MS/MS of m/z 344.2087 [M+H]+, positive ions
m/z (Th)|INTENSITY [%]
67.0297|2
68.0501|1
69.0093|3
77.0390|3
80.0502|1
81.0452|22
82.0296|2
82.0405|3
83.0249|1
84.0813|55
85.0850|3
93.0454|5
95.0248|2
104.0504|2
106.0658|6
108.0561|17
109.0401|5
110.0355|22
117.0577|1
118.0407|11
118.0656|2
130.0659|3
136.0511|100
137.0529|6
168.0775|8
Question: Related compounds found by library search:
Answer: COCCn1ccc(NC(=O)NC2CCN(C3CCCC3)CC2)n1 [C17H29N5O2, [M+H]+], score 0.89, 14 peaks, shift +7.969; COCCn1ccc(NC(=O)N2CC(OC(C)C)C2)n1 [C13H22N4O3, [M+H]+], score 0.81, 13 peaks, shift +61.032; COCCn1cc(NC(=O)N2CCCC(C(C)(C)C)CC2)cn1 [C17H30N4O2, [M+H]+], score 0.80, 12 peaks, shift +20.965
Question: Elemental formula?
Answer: C18H25N5O2
Question: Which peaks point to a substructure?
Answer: 84.0813 = tetrahydropyridinium (piperidine type)
Question: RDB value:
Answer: 9
Question: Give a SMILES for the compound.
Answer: COCCn1ccc(NC(=O)N2CCCC(Nc3ccccc3)C2)n1
Question: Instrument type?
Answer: Bruker timsTOF Pro 2
Question: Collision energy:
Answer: 60 eV
Question: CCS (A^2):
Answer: 179.3
